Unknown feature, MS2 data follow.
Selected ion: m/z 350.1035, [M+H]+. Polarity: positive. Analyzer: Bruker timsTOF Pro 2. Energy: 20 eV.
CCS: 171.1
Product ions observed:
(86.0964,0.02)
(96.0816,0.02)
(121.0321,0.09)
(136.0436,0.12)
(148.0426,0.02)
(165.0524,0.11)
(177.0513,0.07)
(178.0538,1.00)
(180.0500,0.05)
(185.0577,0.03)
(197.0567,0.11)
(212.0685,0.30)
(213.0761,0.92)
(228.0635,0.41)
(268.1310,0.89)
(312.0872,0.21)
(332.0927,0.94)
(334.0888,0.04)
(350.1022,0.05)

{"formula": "C15H18F3NO3S", "name": "1-[(1-methylcyclopropyl)sulfonyl]-5-[4-(trifluoromethyl)phenyl]pyrrolidin-3-ol", "smiles": "CC1(S(=O)(=O)N2CC(O)CC2c2ccc(C(F)(F)F)cc2)CC1"}
